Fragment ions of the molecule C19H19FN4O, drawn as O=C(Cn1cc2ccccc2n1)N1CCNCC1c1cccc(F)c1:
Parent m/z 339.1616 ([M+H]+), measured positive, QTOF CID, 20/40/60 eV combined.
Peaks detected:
77.039:11 103.055:13 104.051:13 131.061:100 159.056:29 181.114:20 202.098:31 321.152:29 339.162:93
